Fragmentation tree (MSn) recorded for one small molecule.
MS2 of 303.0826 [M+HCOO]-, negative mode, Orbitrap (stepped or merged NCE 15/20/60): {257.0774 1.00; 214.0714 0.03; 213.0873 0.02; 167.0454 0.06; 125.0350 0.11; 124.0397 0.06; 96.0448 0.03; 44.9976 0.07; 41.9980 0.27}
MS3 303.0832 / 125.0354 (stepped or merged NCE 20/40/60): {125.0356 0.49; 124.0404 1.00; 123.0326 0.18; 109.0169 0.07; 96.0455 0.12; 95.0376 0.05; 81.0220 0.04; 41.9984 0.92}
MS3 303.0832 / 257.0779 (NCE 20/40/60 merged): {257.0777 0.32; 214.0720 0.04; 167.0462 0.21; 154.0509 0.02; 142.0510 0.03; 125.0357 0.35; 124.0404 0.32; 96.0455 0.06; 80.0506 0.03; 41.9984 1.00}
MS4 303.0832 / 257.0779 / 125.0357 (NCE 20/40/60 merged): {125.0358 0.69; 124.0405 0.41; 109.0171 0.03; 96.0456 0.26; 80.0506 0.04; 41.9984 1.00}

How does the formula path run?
C11H15N2O8-, minus C6H10O6 gives C5H5N2O2-
C11H15N2O8-, minus CH2O2 gives C10H13N2O6-, minus C5H8O4 gives C5H5N2O2-
{"formula": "C10H14N2O6", "class": "Nucleosides, nucleotides, and analogues / Pyrimidine nucleosides", "np_class": "Carbohydrates; Nucleosides; Pyrimidine nucleos(t)ides", "name": "5-Methyluridine", "smiles": "Cc1cn(C2OC(CO)C(O)C2O)c(=O)[nH]c1=O", "reported_from": "Ctenodiscus crispatus"}
